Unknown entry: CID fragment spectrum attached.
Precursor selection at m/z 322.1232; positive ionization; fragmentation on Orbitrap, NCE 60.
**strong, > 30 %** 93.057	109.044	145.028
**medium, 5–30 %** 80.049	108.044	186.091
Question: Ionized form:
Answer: [M+H]+
Question: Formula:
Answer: C20H16FNO2
Question: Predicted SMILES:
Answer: O=C(Cc1cccc(F)c1)Nc1ccccc1Oc1ccccc1
